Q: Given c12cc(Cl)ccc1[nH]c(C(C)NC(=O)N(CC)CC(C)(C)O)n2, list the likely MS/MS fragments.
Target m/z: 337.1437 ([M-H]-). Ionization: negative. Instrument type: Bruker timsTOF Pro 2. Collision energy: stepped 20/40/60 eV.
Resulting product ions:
s (>30%): 177.023; 337.144; 220.028
m (5-30%): 141.046
w (<5%): 194.049; 151.006
